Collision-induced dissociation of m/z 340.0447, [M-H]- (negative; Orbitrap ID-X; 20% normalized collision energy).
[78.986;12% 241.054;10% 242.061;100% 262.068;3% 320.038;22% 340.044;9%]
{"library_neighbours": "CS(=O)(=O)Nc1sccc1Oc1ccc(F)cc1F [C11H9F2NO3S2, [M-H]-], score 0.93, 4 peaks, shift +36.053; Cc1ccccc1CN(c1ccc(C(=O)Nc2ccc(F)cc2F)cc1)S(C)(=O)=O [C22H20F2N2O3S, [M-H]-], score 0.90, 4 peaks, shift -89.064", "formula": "C15H13F2NO4S", "fragments": "320.038 C15H11FNO4S-, 242.061 C14H9FNO2-, 241.054 C14H8FNO2-, 78.986 CH3O2S-", "smiles": "O=S(C)(=O)Nc1ccc(C(C)=O)cc1Oc1ccc(F)cc1F"}
